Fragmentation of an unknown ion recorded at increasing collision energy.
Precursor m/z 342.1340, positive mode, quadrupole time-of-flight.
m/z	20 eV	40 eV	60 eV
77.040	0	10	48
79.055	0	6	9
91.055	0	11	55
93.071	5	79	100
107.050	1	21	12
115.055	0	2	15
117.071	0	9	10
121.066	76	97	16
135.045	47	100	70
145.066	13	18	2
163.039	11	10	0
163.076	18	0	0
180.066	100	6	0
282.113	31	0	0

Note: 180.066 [C9H10NO3+] is the top peak at low CE, replaced by 93.071 [C7H9+] once the energy is high.
adduct: [M+H]+
formula: C19H19NO5
smiles: Cc1cccc(C(CC(=O)O)NC(=O)C2COc3ccccc3O2)c1
